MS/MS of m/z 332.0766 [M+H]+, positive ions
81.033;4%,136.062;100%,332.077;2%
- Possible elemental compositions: C12H18ClN5S2 (+0.3 ppm), C11H14ClN5O5 (+3.0 ppm), C10H14N5O6P (+3.5 ppm), C17H9N5O3 (-3.7 ppm); 40 CHNOPSFCl formulas within 5 ppm
- Which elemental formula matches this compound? C10H14N5O6P
- Elemental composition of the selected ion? C10H15N5O6P+
- Telltale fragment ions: 136.062 = protonated adenine
- Likely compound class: Purine deoxyribonucleotides
- Compound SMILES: Nc1ncnc2c1ncn2C1CC(O)C(COP(=O)(O)O)O1
- What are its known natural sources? Homo sapiens, Escherichia coli
- MS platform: Orbitrap ID-X
- Collision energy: 15% (normalized)
